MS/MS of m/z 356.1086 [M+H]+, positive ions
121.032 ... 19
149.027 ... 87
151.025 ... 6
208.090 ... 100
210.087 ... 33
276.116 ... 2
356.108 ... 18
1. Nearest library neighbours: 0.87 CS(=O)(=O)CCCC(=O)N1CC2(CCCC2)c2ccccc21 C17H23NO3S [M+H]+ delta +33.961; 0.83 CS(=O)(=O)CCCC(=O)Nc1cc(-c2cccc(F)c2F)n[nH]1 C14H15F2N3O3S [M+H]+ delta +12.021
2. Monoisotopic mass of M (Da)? 355.1009
3. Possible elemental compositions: C17H22ClNO3S (+1.2 ppm), C9H20F3N3O6S (-3.3 ppm), C14H17F4NO5 (-8.3 ppm), C12H20ClF2N5OS (-9.0 ppm); 92 CHNOPSFCl formulas within 10 ppm
4. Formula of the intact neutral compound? C17H22ClNO3S
5. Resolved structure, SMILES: CS(=O)(=O)CCCC(=O)N1CC2(CCCC2)c2cccc(Cl)c21
6. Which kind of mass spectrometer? Bruker timsTOF Pro 2
7. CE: 20 eV
8. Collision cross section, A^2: 177.8
